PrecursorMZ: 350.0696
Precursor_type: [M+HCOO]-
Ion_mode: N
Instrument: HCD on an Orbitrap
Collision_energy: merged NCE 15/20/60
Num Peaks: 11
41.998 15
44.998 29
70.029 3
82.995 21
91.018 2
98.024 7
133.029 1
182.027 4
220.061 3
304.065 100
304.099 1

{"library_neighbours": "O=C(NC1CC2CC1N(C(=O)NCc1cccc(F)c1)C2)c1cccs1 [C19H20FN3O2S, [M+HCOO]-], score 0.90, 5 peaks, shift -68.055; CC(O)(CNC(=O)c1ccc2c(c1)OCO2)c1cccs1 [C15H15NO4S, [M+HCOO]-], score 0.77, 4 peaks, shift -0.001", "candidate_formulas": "C10H22Cl2NO3P (-0.1 ppm), C12H13F2NO6 (+1.0 ppm), C18H12ClN3 (-1.9 ppm), C15H15NO4S (-2.6 ppm), C9H14F3NO7 (-2.8 ppm); 25 CHNOPSFCl formulas within 5 ppm", "formula": "C15H15NO4S", "fragments": "304.065 C15H14NO4S-, 220.061 C11H10NO4-, 182.027 C8H8NO2S-, 98.024 C4H4NO2-, 82.995 C4H3S-, 44.998 CHO2-, 41.998 CNO-", "smiles": "CC(O)(CNC(=O)c1cccs1)c1ccc2c(c1)OCO2"}
